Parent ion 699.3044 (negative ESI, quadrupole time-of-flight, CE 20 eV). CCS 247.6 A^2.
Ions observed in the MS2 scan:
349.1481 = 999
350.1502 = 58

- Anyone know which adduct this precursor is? [2M-H]-
- If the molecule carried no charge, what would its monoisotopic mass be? 350.1554
- Identify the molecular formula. C17H20F2N4O2
- Annotated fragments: 349.1481 C17H19F2N4O2-
